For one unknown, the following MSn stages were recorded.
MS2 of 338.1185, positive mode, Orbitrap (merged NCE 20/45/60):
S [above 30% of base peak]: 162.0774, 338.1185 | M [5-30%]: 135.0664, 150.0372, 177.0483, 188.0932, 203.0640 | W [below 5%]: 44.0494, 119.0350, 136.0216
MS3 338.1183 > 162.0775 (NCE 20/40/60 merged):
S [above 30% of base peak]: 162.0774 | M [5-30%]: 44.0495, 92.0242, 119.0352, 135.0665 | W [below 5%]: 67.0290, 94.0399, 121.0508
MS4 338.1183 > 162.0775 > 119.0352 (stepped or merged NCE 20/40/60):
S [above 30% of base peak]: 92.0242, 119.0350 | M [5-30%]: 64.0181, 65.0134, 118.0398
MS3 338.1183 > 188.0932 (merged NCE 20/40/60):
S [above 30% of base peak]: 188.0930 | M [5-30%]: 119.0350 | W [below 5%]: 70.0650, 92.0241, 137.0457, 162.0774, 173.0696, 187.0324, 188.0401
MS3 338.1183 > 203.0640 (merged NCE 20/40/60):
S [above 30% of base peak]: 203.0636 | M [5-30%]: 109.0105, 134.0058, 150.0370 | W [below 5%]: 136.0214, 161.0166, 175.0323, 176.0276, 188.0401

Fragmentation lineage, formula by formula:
C16H16N7S+ -(C9H8N2S)-> C7H8N5+ -(C2H5N)-> C5H3N4+
C16H16N7S+ -(C7H6N2S)-> C9H10N5+
C16H16N7S+ -(C5H5N5)-> C11H11N2S+
Question: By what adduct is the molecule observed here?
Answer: [M+H]+
Question: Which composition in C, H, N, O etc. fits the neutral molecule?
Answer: C16H15N7S
Question: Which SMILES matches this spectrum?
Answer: c1ccc2sc(N3CCN(c4ncnc5nc[nH]c45)CC3)nc2c1
